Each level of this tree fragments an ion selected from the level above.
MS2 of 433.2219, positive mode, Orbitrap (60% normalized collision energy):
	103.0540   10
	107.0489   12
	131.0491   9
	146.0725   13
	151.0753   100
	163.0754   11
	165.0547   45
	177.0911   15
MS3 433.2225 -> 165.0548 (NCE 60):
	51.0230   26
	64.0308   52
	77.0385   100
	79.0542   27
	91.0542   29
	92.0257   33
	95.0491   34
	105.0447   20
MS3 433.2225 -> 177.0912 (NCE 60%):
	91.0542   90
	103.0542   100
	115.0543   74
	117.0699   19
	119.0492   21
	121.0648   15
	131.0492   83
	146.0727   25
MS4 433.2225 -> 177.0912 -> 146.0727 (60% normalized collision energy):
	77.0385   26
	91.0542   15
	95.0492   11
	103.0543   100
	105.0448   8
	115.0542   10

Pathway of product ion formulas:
C24H33O7+ -(C15H24O4)-> C9H9O3+
C24H33O7+ -(C13H20O5)-> C11H13O2+ -(CH3O)-> C10H10O+
Q: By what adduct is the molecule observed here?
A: [M+H]+
Q: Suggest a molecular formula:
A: C24H32O7
Q: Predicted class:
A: Lignans, neolignans and related compounds > Dibenzylbutane lignans
Q: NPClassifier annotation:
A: Shikimates and Phenylpropanoids; Lignans
Q: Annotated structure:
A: COCC(Cc1ccc(OC)c(OC)c1)C(COC)Cc1cc(OC)c2c(c1)OCO2
Q: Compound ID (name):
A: Niranthin
